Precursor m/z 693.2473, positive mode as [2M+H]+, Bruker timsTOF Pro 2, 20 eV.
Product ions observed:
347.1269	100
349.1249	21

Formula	C17H19ClN4O2
Fragments	347.1269 C17H20ClN4O2+
